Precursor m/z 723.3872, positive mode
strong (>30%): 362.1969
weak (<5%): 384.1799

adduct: [2M+H]+
neutral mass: 361.1889
formula: C20H27NO5
precursor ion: C40H55N2O10+
fragments: 362.1969 C20H28NO5+
instrument: Bruker timsTOF Pro 2
collision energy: 20 eV
ccs: 268.7
